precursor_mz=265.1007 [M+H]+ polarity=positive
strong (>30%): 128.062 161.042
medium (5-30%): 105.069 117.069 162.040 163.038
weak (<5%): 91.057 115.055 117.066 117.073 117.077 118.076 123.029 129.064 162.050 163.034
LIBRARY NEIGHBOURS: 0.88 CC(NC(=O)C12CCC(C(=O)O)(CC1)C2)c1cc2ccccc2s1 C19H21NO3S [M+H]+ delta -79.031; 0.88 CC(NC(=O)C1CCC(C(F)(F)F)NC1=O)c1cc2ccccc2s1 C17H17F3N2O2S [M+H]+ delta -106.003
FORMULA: C13H16N2O2S
FRAGMENTS: 161.042 C10H9S+
RDBE: 7
SMILES: CC(NC(=O)NCCO)c1csc2ccccc12
INSTRUMENT: Bruker timsTOF Pro 2
COLLISION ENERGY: 40 eV
CCS: 157.1
